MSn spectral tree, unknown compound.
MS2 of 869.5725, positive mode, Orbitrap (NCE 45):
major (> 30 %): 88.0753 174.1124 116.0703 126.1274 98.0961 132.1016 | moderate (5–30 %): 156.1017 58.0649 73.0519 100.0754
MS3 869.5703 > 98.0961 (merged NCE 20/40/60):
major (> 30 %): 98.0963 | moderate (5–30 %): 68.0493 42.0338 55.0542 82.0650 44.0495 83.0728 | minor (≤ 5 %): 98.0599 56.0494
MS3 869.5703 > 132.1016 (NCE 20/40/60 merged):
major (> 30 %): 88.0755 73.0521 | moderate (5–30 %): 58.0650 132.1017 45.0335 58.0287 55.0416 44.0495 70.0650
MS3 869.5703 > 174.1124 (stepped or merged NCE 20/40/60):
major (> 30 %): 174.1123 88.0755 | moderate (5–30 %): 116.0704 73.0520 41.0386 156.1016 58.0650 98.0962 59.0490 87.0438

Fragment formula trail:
C46H81N2O13+ -(C40H69NO13)-> C6H12N+
C46H81N2O13+ -(C40H67NO11)-> C6H14NO2+
C46H81N2O13+ -(C38H65NO10)-> C8H16NO3+
Adduct	[M+H]+
Formula	C46H80N2O13
Name	Tilmicosin
Smiles	CCC1OC(=O)CC(O)C(C)C(OC2OC(C)C(O)C(N(C)C)C2O)C(CCN2CC(C)CC(C)C2)CC(C)C(=O)C=CC(C)=CC1COC1OC(C)C(O)C(OC)C1OC
